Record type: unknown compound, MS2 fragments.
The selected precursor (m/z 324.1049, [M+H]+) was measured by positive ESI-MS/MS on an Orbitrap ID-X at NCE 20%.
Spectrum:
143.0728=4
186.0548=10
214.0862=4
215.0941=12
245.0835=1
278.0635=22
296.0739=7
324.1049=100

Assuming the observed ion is [M+H]+, M is 324.1049 - 1.0073 = 323.0976 Da.
Mass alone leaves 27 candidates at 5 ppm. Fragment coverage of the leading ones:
C9H15F2N7O2S +0.1 ppm, 100%
C19H17NO2S -1.2 ppm, 100%
C10H19FN5O2PS -1.5 ppm, 100%
C7H17F3N5O4P +1.9 ppm, 80%
C11H19ClFN5OS -2.1 ppm, 100%
Rather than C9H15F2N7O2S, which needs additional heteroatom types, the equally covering C19H17NO2S is selected (-1.2 ppm, RDBE 12).
Explained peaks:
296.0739 C17H14NO2S+, loss of ethylene (C2H4)
278.0635 C17H12NOS+, loss of ethanol (C2H6O)
215.0941 C13H13NO2+, loss of C6H5S
214.0862 C13H12NO2+, loss of C6H6S
186.0548 C11H8NO2+, loss of C8H10S
143.0728 C10H9N+, loss of C9H9O2S
Structural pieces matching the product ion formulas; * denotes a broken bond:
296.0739 *OC(=O)c1cc2ccccc2nc1CSc1ccccc1
278.0635 *C(=O)c1cc2ccccc2nc1CSc1ccccc1
215.0941 *Cc1nc2ccccc2cc1C(=O)OCC
214.0862 *Cc1nc2ccccc2cc1C(=O)OCC
Pretty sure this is CCOC(=O)c1cc2ccccc2nc1CSc1ccccc1 - formula checks out as C19H17NO2S.
Heads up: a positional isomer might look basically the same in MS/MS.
